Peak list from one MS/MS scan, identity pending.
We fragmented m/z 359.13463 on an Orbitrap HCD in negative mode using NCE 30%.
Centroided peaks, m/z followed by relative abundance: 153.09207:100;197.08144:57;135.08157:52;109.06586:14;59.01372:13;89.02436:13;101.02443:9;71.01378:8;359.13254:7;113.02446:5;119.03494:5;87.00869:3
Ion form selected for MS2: [M-H]-
What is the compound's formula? C16H24O9
SMILES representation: C1(C(=O)O)=COC(OC2OC(CO)C(O)C(O)C2O)C2C(C)CCC12
